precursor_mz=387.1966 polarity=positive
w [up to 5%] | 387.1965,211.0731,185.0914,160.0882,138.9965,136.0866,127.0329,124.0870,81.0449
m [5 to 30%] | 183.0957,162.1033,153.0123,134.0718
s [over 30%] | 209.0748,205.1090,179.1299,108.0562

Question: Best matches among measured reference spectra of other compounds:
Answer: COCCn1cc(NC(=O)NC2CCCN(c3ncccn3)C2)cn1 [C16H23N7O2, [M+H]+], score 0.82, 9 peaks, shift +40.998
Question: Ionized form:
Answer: [M+H]+
Question: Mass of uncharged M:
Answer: 386.1889
Question: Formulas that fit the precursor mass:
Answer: C17H35ClO5S (-0.1 ppm), C11H28ClFN10S (+0.4 ppm), C19H26N6OS (+1.1 ppm), C15H31FN2O6S (+1.7 ppm), C18H30F4O2S (-2.4 ppm); 82 CHNOPSFCl formulas within 10 ppm
Question: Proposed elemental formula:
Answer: C19H26N6OS
Question: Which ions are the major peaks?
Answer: 209.0748 C10H13N2OS+; 205.1090 C10H13N4O+; 179.1299 C9H15N4+; 162.1033 C9H12N3+; 108.0562 C5H6N3+
Question: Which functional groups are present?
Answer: urea, piperidine, thiazole
Question: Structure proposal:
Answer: C1(CC)CCc2nc(NC(=O)NC3CCN(c4cccnn4)CC3)sc2C1
Question: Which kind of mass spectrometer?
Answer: Bruker timsTOF Pro 2
Question: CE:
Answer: stepped 20/40/60 eV
Question: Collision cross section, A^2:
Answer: 193.4
